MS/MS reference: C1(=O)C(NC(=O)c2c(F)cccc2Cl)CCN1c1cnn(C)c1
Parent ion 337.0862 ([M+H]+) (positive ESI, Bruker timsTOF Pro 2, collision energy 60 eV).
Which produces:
74.016	45
93.014	30	C6H2F+
95.061	51
108.056	75
108.984	186	C6H2Cl+
110.072	76	C5H8N3+
128.991	680	C6H3ClF+
156.987	999
